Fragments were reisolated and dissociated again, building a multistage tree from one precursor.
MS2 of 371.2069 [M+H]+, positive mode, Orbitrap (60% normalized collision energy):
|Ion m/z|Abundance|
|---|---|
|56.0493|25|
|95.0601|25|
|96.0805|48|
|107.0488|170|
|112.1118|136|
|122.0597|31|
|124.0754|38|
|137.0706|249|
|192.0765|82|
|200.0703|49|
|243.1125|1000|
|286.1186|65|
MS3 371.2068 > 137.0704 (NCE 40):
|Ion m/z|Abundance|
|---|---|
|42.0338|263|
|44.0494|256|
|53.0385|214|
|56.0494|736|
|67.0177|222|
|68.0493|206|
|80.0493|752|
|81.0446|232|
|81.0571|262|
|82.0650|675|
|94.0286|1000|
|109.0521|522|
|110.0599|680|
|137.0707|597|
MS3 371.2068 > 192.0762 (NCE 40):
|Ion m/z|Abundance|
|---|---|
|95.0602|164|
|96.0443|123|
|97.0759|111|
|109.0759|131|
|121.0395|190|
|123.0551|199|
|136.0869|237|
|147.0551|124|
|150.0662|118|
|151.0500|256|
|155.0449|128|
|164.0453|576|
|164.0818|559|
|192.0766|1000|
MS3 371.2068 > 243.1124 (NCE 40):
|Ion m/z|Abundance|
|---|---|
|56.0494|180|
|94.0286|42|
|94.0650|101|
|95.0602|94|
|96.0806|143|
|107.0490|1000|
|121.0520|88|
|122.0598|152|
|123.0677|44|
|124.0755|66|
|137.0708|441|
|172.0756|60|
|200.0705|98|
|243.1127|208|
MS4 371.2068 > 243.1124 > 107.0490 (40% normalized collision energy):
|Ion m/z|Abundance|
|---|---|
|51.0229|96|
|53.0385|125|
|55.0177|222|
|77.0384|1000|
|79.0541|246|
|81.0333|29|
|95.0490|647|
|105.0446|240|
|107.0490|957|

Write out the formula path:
C20H27N4O3+ -(C13H18N2O2)-> C7H9N2O+
C20H27N4O3+ -(C11H17NO)-> C9H10N3O2+
C20H27N4O3+ -(C6H12N2O)-> C14H15N2O2+ -(C7H8N2O)-> C7H7O+
So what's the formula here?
C20H26N4O3
Predicted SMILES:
CN1C(=O)NC(c2ccc(O)cc2)C2=C1CN(CCN1CCCCC1)C2=O
